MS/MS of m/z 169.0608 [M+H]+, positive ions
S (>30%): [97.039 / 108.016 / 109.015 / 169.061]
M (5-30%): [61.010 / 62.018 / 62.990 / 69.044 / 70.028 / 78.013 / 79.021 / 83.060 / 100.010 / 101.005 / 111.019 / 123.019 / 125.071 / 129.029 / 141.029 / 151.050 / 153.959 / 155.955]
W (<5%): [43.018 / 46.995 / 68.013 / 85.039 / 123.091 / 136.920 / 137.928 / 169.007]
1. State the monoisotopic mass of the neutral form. 168.0535
2. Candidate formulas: C7H8N2O3 (+0.2 ppm), C5H10F2N2S (+1.5 ppm)
3. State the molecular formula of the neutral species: C7H8N2O3
4. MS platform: Orbitrap ID-X
5. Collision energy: NCE 30%
